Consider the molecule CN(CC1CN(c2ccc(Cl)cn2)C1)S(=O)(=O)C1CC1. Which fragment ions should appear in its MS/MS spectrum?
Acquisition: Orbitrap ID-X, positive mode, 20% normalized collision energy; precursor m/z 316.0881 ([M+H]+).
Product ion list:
141.0212|64 (C6H6ClN2+),
167.0369|151 (C8H8ClN2+),
316.0878|999 (C13H19ClN3O2S+)
